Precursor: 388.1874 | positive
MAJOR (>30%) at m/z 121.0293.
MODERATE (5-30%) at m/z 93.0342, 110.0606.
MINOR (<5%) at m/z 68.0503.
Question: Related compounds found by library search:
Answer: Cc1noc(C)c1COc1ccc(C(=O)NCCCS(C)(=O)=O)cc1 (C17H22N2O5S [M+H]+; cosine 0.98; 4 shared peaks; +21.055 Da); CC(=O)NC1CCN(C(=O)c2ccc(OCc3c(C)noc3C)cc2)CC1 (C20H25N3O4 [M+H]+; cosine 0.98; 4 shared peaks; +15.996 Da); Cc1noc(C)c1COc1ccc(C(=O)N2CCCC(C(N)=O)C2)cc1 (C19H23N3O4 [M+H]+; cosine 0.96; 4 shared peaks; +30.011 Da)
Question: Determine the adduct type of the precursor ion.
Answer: [M+H]+
Question: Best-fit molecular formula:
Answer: C20H25N3O5
Question: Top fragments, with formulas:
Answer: 121.0293 C7H5O2+, 110.0606 C6H8NO+, 93.0342 C6H5O+
Question: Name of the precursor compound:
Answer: methyl 4-{4-[(3,5-dimethyl-1,2-oxazol-4-yl)methoxy]benzamido}piperidine-1-carboxylate
Question: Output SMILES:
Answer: COC(=O)N1CCC(NC(=O)c2ccc(OCc3c(C)noc3C)cc2)CC1
Question: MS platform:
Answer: Bruker timsTOF Pro 2
Question: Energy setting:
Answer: 60 eV
Question: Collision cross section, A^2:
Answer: 193.7
